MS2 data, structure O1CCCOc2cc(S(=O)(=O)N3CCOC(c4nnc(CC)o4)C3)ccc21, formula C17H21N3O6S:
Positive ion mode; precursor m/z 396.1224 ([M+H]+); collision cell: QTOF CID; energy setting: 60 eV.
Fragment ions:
{"MZ": [107.013,149.060,91.055,77.039,121.029,93.034,93.071,103.055,79.019,177.066,137.024,152.083,165.055,79.055,125.072],
 "abundance": [100,37,14,11,7,6,6,5,5,5,4,3,3,2,2]}
Ion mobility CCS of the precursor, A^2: 189.5
